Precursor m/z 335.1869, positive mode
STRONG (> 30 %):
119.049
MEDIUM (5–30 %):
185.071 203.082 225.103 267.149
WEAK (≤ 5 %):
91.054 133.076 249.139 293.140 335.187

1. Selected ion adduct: [M+H]+
2. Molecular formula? C20H22N4O
3. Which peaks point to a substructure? 91.054 = benzyl/tropylium
4. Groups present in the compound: amide, benzene ring, pyridine, imidazole
5. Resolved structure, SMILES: CC(C)N(Cc1ccccn1)C(=O)c1cccc(Cn2ccnc2)c1
6. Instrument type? Orbitrap ID-X
7. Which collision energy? NCE 30
